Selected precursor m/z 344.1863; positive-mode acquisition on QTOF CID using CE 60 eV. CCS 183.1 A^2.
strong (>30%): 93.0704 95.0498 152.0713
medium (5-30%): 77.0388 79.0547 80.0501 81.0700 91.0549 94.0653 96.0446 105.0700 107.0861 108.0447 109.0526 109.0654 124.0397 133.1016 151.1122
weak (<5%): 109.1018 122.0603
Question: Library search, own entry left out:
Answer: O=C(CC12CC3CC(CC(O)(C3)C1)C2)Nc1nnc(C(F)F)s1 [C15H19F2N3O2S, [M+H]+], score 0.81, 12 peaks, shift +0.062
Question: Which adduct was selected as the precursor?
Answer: [M+H]+
Question: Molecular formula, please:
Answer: C20H25NO4
Question: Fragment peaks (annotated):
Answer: 152.0713 C8H10NO2+; 151.1122 C10H15O+; 107.0861 C8H11+; 96.0446 C5H6NO+; 95.0498 C6H7O+; 93.0704 C7H9+; 91.0549 C7H7+; 77.0388 C6H5+
Question: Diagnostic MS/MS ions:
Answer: 77.0388 = phenyl
Question: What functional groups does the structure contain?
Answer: amide; alcohol; benzene ring
Question: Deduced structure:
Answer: O=C(CC12CC3CC(CC(O)(C3)C1)C2)Nc1cccc2c1OCCO2
